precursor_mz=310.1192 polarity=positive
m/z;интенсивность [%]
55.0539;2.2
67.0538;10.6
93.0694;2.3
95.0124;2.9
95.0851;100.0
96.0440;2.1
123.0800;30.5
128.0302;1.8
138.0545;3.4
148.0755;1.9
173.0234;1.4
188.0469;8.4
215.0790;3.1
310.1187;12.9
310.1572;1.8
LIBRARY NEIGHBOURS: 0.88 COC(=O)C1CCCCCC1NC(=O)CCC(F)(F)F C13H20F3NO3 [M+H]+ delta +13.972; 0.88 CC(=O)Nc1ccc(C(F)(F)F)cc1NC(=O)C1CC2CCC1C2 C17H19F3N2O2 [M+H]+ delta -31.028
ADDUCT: [M+H]+
CANDIDATE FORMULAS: C10H20F4NO3P (+0.7 ppm), C9H17ClFN7O2 (+1.0 ppm), C15H17F2N3S (+2.6 ppm), C14H19ClF3NO (+3.9 ppm), C16H20ClNO3 (-4.0 ppm); 20 CHNOPSFCl formulas within 5 ppm
FORMULA: C16H20ClNO3
FRAGMENTS: 123.0800 C8H11O+; 95.0851 C7H11+; 67.0538 C5H7+
NAME: N-(4-chloro-2,5-dimethoxyphenyl)bicyclo[2.2.1]heptane-2-carboxamide
SMILES: O=C(Nc1cc(OC)c(Cl)cc1OC)C1CC2CCC1C2
INSTRUMENT: Orbitrap ID-X
COLLISION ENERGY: stepped or merged NCE 20/30/60
